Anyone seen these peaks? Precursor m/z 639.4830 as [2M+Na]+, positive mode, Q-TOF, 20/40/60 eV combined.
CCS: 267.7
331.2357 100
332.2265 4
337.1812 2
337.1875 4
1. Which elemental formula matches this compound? C18H32N2O2
2. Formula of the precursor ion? C36H64N4NaO4+
